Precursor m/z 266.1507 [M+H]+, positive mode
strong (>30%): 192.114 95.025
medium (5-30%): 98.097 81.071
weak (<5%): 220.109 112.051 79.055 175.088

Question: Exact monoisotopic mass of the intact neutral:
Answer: 265.1426
Question: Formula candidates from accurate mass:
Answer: C13H19N3O3 (+2.9 ppm), C11H24NO4P (-3.3 ppm), C8H20ClN7O (+6.2 ppm), C7H20N7O2P (+6.8 ppm); 11 CHNOPSFCl formulas within 10 ppm
Question: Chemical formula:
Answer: C13H19N3O3
Question: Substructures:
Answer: ester; amide; pyrazole
Question: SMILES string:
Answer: CCOC(=O)C1(NC(=O)c2cc[nH]n2)CCCCC1
Question: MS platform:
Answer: Bruker timsTOF Pro 2
Question: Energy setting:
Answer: stepped 20/40/60 eV
